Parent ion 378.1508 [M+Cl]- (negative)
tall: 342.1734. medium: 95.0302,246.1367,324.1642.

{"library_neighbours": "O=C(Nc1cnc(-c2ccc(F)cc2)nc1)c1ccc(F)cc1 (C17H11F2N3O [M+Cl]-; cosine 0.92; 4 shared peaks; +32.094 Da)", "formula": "C18H22FN5O", "precursor_ion": "C18H22ClFN5O-", "neutral_losses": "ClH (hydrogen chloride) to 342.1734", "smiles": "Cc1nc(N2CCN(C)CC2)nc(C)c1NC(=O)c1cccc(F)c1", "name": "N-[4,6-dimethyl-2-(4-methylpiperazin-1-yl)pyrimidin-5-yl]-3-fluorobenzamide", "instrument": "Orbitrap ID-X, MSn scans merged into one pseudo-MS2", "collision_energy": "merged NCE 15/20/40/60"}
